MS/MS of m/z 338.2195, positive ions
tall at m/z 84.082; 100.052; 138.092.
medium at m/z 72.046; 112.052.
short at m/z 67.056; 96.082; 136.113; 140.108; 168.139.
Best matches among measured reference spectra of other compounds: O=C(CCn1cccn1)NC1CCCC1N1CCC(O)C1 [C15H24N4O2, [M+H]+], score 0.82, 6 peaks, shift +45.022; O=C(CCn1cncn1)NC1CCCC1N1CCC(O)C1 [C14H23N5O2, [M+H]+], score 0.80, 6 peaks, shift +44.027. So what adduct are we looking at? [M+H]+. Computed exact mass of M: 337.2114. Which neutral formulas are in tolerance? C13H28FN5O4 (-0.9 ppm), C16H27N5O3 (+2.5 ppm), C15H32ClN3O3 (-3.0 ppm); 16 CHNOPSFCl formulas within 10 ppm. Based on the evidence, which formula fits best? C16H27N5O3. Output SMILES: COC1CCN(C2CCCC2NC(=O)CCn2ncn(C)c2=O)C1. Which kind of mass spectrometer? Bruker timsTOF Pro 2. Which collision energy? 60 eV. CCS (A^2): 175.9.
